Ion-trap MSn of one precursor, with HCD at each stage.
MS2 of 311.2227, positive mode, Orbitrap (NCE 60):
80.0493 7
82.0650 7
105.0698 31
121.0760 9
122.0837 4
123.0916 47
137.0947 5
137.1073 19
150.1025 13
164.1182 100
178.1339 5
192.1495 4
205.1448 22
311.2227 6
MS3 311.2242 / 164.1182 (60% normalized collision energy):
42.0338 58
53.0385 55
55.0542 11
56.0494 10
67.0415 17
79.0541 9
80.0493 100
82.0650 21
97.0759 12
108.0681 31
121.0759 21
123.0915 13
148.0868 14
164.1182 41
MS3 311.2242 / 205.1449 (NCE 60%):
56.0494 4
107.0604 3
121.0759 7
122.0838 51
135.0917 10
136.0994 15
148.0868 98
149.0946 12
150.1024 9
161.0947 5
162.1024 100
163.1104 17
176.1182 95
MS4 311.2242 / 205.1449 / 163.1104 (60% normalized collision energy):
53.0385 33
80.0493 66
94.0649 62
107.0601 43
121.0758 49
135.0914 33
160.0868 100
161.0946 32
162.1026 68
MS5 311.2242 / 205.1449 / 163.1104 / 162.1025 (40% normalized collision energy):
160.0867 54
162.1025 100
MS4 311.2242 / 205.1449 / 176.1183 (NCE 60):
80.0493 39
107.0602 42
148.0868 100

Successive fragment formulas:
C19H27N4+, minus C10H13N gives C9H14N3+
C19H27N4+, minus C8H10 gives C11H17N4+, minus C2H4N gives C9H13N3+, minus H gives C9H12N3+
C19H27N4+, minus C8H10 gives C11H17N4+, minus CH3N gives C10H14N3+
How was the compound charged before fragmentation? [M+H]+. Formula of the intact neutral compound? C19H26N4. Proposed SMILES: Cc1nc(C)c(C)c(N2CCN(CCc3ccccc3)CC2)n1.
